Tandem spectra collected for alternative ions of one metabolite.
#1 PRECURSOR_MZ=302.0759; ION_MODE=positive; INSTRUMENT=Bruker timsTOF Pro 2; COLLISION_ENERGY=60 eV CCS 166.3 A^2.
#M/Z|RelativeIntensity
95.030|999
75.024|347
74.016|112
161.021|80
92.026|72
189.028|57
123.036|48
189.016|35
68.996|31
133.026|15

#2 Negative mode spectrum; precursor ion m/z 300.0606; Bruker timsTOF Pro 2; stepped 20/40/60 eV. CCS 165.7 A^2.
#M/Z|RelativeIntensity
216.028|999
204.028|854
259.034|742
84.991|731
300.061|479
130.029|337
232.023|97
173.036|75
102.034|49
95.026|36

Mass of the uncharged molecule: 301.0686 from 302.0759 as [M+H]+, 301.0679 from 300.0606 as [M-H]-.
FORMULA: C12H10F3N3O3
FRAGMENTS: from the [M-H]- precursor, 216.028 C9H5F3NO2-; 204.028 C8H5F3NO2-; 130.029 C8H4NO-; 102.034 C7H4N-; 84.991 CF3O-
SMILES: Cc1noc(CNC(=O)c2cccc(OC(F)(F)F)c2)n1
